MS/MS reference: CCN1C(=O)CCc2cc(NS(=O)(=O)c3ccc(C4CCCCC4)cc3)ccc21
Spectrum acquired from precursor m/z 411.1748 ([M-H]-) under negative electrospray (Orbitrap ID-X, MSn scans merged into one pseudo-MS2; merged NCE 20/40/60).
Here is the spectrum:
tall, 30-100%: 223.0794 | medium, 5-30%: 63.9624, 318.1733, 382.1351, 411.1746 | short, 0-5%: 157.1020, 159.1178, 175.1127, 354.1403
